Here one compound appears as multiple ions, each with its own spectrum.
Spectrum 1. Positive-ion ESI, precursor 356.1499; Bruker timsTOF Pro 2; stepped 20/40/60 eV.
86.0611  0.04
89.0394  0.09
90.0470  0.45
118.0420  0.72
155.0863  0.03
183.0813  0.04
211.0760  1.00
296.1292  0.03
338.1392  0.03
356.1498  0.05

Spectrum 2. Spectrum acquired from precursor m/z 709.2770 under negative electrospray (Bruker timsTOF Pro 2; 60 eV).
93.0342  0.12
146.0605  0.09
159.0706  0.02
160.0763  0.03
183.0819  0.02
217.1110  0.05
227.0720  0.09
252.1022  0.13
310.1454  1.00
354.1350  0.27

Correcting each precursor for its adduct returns 355.1426 from 356.1499 as [M+H]+; 355.1421 from 709.2770 as [2M-H]-.
- Formula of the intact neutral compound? C20H21NO5
- Top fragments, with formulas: from the [M+H]+ precursor, 211.0760 C14H11O2+; 118.0420 C8H6O+; 90.0470 C7H6+; 89.0394 C7H5+; 86.0611 C4H8NO+
- Please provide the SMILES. O=C(O)CC1COCCN1C(=O)c1ccc(COc2ccccc2)cc1
